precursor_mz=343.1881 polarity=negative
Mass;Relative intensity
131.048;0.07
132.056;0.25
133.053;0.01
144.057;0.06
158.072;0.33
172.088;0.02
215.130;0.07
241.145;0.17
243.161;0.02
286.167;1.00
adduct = [M-H]-
neutral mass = 344.1961
formula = C17H24N6O2
precursor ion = C17H23N6O2-
fragments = 286.167 C15H20N5O-, 158.072 C9H8N3-, 132.056 C7H6N3-
smiles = CNC(=O)NC(=O)C(C)N1CCCN(c2nc3ccccc3[nH]2)CC1
instrument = Bruker timsTOF Pro 2
collision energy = stepped 20/40/60 eV
ccs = 185.7
